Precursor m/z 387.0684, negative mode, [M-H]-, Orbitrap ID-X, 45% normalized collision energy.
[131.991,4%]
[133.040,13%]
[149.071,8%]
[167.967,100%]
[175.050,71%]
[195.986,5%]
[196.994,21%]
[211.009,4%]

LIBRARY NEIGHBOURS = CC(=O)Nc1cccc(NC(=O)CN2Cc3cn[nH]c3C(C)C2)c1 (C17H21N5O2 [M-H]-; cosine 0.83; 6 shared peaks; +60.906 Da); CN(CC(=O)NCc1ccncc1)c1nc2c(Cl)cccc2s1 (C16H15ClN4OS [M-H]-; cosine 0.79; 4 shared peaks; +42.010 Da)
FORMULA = C18H17ClN4O2S
PRECURSOR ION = C18H16ClN4O2S-
FRAGMENTS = 133.040 C7H5N2O-; 131.991 C7H2NS-
SMILES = CC(=O)Nc1ccc(NC(=O)CN(C)c2nc3c(Cl)cccc3s2)cc1
